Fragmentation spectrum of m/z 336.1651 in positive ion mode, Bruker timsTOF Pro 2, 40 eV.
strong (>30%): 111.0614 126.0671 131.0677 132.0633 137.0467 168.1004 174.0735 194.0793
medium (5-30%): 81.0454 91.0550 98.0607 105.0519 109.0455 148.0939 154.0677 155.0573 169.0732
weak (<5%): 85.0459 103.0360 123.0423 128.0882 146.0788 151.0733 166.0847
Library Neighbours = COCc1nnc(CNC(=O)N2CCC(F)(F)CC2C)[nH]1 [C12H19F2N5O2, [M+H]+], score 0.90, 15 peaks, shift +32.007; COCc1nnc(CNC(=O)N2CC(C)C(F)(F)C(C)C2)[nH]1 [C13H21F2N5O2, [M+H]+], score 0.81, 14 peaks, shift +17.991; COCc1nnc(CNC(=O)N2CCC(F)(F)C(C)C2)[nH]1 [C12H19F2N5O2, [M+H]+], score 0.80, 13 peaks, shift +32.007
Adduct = [M+H]+
Formula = C13H20F3N5O2
Fragments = 168.1004 C7H13F3N+; 132.0633 C6H8F2N+; 131.0677 C7H9F2+
Smiles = COCc1nnc(CNC(=O)N2CCCC(C(F)(F)F)C2C)[nH]1
Name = N-{[5-(methoxymethyl)-4H-1,2,4-triazol-3-yl]methyl}-2-methyl-3-(trifluoromethyl)piperidine-1-carboxamide
